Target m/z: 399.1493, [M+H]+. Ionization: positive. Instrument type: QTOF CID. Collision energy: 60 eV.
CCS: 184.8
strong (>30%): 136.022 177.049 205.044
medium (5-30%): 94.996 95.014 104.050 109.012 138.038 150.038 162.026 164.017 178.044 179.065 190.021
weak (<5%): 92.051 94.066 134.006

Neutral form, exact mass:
398.1413
Candidate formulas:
C13H27F4N2O3PS (+1.0 ppm), C20H22N4O3S (+1.9 ppm), C13H19FN10O2S (+5.8 ppm), C15H20ClFN8O2 (+9.7 ppm); 143 CHNOPSFCl formulas within 10 ppm
Give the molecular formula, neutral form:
C20H22N4O3S
Present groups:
amide; piperidine; furan; thiazole
What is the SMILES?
Cc1nc(-c2cc(C(=O)NC3CCN(C(=O)c4ccco4)CC3)n(C)c2)cs1
